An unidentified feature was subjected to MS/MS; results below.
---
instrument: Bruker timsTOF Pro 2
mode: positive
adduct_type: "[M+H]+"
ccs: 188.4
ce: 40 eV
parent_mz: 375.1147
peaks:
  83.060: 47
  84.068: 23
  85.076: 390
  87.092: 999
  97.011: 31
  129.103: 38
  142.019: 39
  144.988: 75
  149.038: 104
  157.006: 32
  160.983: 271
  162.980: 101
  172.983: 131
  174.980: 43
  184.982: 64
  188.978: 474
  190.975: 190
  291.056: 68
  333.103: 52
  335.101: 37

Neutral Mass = 374.1067
Precursor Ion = C16H24ClN2O4S+
Fragments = 188.978 C7H6ClO2S+, 87.092 C4H11N2+, 85.076 C4H9N2+
Formula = C16H23ClN2O4S
Rdbe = 6
Groups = amide; sulfonamide; benzene ring; piperazine; aryl chloride
Smiles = CCCOc1cc(C)c(Cl)cc1S(=O)(=O)N1CCN(C(C)=O)CC1
